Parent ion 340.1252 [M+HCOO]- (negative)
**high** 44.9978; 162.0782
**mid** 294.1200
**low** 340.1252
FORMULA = C12H17N5O4
PRECURSOR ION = C13H18N5O6-
RDBE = 7
NAME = n6-ethyladenosine
SMILES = CCNc1ncnc2c1ncn2C1OC(CO)C(O)C1O
INSTRUMENT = Orbitrap ID-X
COLLISION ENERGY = 15% (normalized)
